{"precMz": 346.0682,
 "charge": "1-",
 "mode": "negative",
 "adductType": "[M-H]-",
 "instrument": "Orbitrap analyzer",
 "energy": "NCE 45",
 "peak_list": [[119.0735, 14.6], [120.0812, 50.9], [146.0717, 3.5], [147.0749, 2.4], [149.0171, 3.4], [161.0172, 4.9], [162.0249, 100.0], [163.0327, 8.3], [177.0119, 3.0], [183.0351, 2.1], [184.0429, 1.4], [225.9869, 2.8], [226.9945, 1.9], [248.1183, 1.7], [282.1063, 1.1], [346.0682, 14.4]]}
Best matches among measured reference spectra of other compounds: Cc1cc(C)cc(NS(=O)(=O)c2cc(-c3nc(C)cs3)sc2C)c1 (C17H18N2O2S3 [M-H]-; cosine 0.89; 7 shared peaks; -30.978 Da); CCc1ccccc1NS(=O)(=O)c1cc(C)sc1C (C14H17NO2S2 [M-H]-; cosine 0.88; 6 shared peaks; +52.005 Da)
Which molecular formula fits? C16H17N3O2S2
Write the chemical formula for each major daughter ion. 162.0249 C8H6N2S-; 120.0812 C8H10N-; 119.0735 C8H9N-
Top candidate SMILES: CCc1ccc(NS(=O)(=O)c2cc(-c3ccn[nH]3)sc2C)cc1
Known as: N-(4-ethylphenyl)-2-methyl-5-(1H-pyrazol-5-yl)thiophene-3-sulfonamide
